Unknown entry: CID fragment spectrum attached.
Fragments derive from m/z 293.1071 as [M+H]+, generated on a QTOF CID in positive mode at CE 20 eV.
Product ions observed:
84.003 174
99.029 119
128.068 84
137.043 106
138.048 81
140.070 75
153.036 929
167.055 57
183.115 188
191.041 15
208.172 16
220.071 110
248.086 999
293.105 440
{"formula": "C13H16N4O2S", "smiles": "CCc1sc(C(=O)Nc2cnn(CC(N)=O)c2)cc1C"}
